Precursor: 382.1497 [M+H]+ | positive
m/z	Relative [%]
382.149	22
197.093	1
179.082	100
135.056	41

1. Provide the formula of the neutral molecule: C17H18F3N5O2
2. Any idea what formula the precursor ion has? C17H19F3N5O2+
3. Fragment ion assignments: 179.082 C9H11N2O2+
4. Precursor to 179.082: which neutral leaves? C8H8F3N3
5. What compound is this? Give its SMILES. n1cc2c(nc1C(F)(F)F)CCN(C(=O)c1n[nH]c3c1CC(C)OC3C)C2
6. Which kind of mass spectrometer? Bruker timsTOF Pro 2
7. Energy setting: stepped 20/40/60 eV
8. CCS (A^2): 191.5
